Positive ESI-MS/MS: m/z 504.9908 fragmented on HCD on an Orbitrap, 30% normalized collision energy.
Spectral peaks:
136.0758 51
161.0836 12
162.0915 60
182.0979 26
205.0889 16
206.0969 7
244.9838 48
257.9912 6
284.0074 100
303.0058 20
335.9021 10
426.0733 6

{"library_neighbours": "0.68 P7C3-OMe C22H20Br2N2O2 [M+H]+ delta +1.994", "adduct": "[M+H]+", "formula": "C22H19Br2FN2O", "name": "P7C3-A20", "smiles": "COc1cccc(NCC(F)Cn2c3ccc(Br)cc3c3cc(Br)ccc32)c1"}
